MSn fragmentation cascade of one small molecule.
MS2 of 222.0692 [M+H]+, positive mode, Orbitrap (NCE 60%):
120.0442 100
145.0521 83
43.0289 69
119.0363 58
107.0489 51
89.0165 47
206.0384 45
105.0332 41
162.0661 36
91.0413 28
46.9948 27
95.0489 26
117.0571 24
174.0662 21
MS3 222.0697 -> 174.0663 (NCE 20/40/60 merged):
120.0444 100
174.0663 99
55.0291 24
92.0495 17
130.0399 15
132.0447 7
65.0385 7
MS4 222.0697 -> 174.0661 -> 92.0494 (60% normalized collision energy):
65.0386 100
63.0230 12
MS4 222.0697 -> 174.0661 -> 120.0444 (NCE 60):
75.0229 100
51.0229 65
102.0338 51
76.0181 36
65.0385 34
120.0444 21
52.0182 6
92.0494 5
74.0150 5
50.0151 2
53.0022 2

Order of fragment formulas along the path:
C10H12N3OS+ -(CH4S)-> C9H8N3O+ -(C2H2N2)-> C7H6NO+
{"formula": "C10H11N3OS", "smiles": "COc1ccccc1-c1nc(SC)n[nH]1"}
